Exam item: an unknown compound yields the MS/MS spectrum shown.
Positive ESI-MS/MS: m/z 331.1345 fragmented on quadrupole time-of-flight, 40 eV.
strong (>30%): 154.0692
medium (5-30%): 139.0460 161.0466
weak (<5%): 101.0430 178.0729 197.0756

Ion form [M+H]+; neutral M computed as 331.1345 - 1.0073 = 330.1272.
Of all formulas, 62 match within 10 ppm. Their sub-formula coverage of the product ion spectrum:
C12H19FN6O2S -0.6 ppm, 100%
C10H13F3N10 -1.4 ppm, 100%
C13H23N4O2PS -2.2 ppm, 100%
C15H18N6OS +2.9 ppm, 100%
C10H24FN4O3PS -5.6 ppm, 100%
Tie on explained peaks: C15H18N6OS vs C10H13F3N10. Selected C15H18N6OS at +2.9 ppm, RDBE 10.
How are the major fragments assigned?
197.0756 C9H13N2OS+, loss of C6H6N4
161.0466 C7H5N4O+, loss of C8H14N2S
154.0692 C8H12NS+, loss of C7H7N5O
139.0460 C7H9NS+, loss of C8H10N5O
The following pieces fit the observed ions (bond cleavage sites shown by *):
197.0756 *C(=O)NCCc1nc(CC)c(C)s1
161.0466 *C(=O)c1nc2nccc(C)n2n1
154.0692 *CCc1nc(CC)c(C)s1
139.0460 *Cc1nc(CC)c(C)s1
All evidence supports C15H18N6OS with the connectivity CCc1nc(CCNC(=O)c2nc3nccc(C)n3n2)sc1C.
